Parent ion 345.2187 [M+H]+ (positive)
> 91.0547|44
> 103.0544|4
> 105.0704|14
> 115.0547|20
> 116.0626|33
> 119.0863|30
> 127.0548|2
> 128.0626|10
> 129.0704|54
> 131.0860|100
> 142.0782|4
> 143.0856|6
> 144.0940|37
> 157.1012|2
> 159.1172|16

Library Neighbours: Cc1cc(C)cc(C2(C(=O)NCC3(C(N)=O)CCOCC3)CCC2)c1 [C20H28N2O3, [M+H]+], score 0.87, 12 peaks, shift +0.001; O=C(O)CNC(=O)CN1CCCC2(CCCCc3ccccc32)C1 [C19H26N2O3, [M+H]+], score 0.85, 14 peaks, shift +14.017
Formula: C20H28N2O3
Fragments: 131.0860 C10H11+; 129.0704 C10H9+; 91.0547 C7H7+
Smiles: COC(=O)N1CCCN(C(=O)C2(c3cc(C)cc(C)c3)CCC2)CC1
Instrument: Bruker timsTOF Pro 2
Collision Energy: 60 eV
